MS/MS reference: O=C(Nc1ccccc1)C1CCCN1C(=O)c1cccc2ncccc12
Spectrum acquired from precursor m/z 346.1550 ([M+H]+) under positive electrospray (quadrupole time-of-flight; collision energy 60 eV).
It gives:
**Big peaks (>30%)** 129.0581 [C9H7N+]; 130.0659 [C9H8N+]; 158.0608 [C10H8NO+]
**Mid-size peaks (5-30%)** 77.0389 [C6H5+]; 103.0549; 128.0504 [C9H6N+]
**Small peaks (<5%)** 102.0467; 167.0615 [C11H7N2+]; 169.0531 [C11H7NO+]; 197.0718 [C12H9N2O+]
CCS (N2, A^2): 186.7
